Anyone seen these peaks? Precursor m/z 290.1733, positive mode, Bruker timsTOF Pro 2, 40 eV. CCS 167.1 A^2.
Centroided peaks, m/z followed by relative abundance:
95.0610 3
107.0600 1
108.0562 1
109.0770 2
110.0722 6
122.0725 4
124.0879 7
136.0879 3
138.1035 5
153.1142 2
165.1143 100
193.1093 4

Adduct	[M+H]+
Formula	C13H19N7O
Smiles	CCn1ncnc1CN1CCN(c2cnn(C)c2)C(=O)C1
